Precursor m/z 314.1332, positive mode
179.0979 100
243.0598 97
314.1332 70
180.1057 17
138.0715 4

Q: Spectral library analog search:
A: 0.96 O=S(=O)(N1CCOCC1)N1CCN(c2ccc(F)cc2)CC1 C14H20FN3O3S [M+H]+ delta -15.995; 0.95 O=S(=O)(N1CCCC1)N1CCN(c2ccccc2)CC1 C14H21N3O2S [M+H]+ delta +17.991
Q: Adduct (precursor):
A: [M+H]+
Q: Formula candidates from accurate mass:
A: C14H20FN3O2S (-0.3 ppm), C9H21ClFN7S (+2.4 ppm), C17H19N3OS (+3.3 ppm), C11H21F2N3O3S (-4.0 ppm), C9H15F4N7O (-4.8 ppm); 16 CHNOPSFCl formulas within 5 ppm
Q: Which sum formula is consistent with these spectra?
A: C14H20FN3O2S
Q: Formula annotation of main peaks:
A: 243.0598 C10H12FN2O2S+; 179.0979 C10H12FN2+; 138.0715 C8H9FN+
Q: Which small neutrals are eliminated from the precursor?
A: C4H9N (pyrrolidine) to 243.0598
Q: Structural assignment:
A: O=S(=O)(N1CCCC1)N1CCN(c2ccccc2F)CC1
Q: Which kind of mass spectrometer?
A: Orbitrap ID-X
Q: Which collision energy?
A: NCE 20%
